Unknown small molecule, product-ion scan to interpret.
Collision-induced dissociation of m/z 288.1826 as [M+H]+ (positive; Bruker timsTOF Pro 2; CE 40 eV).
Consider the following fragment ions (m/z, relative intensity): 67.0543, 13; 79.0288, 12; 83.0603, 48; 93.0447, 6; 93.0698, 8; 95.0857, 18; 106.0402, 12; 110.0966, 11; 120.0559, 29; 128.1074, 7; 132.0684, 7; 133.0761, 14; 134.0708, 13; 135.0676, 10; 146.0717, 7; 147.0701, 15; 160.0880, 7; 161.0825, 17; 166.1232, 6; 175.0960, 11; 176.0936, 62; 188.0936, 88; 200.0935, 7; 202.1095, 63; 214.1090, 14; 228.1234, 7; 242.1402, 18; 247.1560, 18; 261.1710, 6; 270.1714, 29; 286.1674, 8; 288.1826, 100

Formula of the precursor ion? C15H22N5O+. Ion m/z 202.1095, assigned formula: C10H12N5+. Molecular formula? C15H21N5O. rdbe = 8. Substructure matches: alcohol, aniline nitrogen, piperidine, pyrazole. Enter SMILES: Cc1ccn(-c2ccc(N3CCCC(CCO)C3)nn2)n1.
